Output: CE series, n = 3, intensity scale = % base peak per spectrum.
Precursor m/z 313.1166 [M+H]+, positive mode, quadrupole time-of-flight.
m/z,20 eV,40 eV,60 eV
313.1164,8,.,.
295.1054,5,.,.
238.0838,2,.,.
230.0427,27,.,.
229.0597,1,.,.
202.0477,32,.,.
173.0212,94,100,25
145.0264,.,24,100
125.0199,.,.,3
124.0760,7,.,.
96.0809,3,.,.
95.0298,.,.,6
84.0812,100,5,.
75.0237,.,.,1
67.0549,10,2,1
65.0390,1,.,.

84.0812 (C5H10N+) is most intense at low collision energy but is overtaken by 145.0264 (C7H4F3+) at high collision energy.
Question: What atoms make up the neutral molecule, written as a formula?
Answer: C15H15F3N2O2
Question: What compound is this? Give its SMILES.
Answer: O=C(NCC(=O)N1CC2(CC2)C1)c1ccccc1C(F)(F)F
